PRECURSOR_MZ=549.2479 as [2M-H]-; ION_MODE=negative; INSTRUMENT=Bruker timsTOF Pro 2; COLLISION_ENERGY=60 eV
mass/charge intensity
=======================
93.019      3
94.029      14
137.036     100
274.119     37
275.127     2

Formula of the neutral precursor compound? C14H17N3O3
Annotate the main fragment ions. 274.119 C14H16N3O3-, 137.036 C6H5N2O2-, 94.029 C5H4NO-
Which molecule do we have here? N-[2-(3,5-dimethyl-1,2-oxazol-4-yl)propan-2-yl]-5-hydroxypyridine-3-carboxamide
Annotation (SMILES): Cc1noc(C)c1C(C)(C)NC(=O)c1cncc(O)c1
